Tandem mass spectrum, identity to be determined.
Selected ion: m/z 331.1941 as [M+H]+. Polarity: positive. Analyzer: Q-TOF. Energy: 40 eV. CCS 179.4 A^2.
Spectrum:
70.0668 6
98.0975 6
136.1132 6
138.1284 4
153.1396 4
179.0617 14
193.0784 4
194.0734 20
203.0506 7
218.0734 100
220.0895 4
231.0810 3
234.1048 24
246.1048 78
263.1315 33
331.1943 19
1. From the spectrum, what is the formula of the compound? C18H23FN4O
2. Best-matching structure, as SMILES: N1(C2CCCC2)CCC(Nc2ncnc3c(F)c(OC)ccc23)C1
